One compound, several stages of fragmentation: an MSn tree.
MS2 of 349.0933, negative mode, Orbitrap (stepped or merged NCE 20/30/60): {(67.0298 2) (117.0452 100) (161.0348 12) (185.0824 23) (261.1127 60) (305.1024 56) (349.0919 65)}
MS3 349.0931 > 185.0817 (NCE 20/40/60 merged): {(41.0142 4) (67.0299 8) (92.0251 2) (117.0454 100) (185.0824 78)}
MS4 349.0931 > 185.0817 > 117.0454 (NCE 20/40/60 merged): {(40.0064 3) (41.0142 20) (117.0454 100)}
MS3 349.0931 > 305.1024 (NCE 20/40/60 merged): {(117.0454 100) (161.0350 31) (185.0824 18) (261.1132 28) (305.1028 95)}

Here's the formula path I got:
C18H13N4O4- -(CO2)-> C17H13N4O2-
Precursor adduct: [M-H]-. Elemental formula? C18H14N4O4. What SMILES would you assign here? O=C(O)c1ccc(Nc2nccc(Nc3cccc(C(=O)O)c3)n2)cc1.
